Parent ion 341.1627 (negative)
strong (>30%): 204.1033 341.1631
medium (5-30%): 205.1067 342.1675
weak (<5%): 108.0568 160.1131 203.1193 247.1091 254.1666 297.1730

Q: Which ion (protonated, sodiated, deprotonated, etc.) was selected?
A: [M-H]-
Q: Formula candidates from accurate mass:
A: C12H28Cl2N6O (-0.6 ppm), C18H22N4O3 (+2.3 ppm), C13H23ClN8O (+4.8 ppm), C13H31ClN4S2 (+6.2 ppm); 46 CHNOPSFCl formulas within 10 ppm
Q: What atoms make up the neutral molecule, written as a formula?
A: C18H22N4O3
Q: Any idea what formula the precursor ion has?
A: C18H21N4O3-
Q: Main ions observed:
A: 297.1730 C17H21N4O-, 204.1033 C12H14NO2-
Q: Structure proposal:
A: Cc1n[nH]cc1CNC(=O)N1CCC(c2ccccc2C(=O)O)CC1
Q: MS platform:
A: Bruker timsTOF Pro 2
Q: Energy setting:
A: 20 eV
Q: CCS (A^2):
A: 177.0
